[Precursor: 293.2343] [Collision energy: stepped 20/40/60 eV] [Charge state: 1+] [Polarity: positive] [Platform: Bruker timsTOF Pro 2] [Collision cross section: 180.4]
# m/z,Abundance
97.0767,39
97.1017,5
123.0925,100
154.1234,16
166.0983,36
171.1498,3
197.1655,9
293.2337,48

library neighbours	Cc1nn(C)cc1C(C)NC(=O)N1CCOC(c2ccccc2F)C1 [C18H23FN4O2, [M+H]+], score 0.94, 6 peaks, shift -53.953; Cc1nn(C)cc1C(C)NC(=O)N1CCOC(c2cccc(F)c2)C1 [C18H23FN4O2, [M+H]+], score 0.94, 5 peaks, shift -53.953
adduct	[M+H]+
neutral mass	292.2263
formula	C16H28N4O
fragments	166.0983 C8H12N3O+; 123.0925 C7H11N2+; 97.0767 C5H9N2+
groups	urea; pyrazole
smiles	Cc1c(C(C)NC(=O)N(C)CC2CCCCC2)cnn1C
